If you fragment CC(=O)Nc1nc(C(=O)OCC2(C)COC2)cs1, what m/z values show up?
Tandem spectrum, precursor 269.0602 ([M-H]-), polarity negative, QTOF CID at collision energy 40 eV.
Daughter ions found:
5-30%: 83.0253 140.0044 140.9898 141.9845 153.0488 197.0383 226.0421 227.0504 239.0489
above 30% of base peak: 70.9837 96.9865 124.9812
